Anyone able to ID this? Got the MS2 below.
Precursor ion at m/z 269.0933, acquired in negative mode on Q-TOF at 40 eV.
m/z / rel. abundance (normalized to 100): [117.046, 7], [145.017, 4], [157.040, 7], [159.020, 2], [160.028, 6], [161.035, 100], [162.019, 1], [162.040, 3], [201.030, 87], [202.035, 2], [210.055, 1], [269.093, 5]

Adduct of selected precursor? [M-H]-
Formula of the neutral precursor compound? C15H14N2O3
Connectivity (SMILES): O=C(CC1C=CCC1)Nc1ccc2c(c1)C(=O)NC2=O
